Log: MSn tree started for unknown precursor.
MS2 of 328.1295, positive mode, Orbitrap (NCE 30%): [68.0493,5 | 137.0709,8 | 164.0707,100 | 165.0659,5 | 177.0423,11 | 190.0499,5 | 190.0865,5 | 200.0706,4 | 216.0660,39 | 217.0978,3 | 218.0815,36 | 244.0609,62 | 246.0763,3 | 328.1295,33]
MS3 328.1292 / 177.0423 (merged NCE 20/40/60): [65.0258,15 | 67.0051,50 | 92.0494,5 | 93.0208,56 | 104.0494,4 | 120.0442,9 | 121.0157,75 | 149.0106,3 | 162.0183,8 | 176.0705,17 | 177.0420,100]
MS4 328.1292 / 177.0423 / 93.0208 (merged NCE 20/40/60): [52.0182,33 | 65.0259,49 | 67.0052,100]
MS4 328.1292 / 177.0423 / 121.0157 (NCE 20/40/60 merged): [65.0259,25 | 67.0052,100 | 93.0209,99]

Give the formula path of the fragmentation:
C17H18N3O4+, minus C8H11N2O gives C9H7NO3+, minus C4H4O2 gives C5H3NO+
C17H18N3O4+, minus C8H11N2O gives C9H7NO3+, minus C3H4O gives C6H3NO2+
Which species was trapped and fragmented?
[M+H]+
Empirical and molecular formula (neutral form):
C17H17N3O4
What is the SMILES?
O=C1CC(c2nc(C3CC3)no2)CN1c1ccc2c(c1)OCCO2
State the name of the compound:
4-(3-cyclopropyl-1,2,4-oxadiazol-5-yl)-1-(2,3-dihydro-1,4-benzodioxin-6-yl)pyrrolidin-2-one
